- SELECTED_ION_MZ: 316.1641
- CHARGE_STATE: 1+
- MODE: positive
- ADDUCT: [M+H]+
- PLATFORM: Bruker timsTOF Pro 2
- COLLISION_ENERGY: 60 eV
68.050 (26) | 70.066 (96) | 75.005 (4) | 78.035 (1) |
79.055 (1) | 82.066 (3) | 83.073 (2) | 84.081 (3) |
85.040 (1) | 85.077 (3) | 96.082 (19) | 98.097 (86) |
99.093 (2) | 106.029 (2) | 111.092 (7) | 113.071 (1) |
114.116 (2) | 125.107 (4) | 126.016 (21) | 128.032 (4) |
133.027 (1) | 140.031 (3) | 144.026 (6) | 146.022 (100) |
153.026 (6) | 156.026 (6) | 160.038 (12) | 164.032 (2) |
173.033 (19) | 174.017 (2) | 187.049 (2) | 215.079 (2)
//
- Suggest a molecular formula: C15H20F3N3O
- Canonical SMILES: C1(N(CC)C(=O)c2cccc(C(F)(F)F)n2)CCN(CC)C1
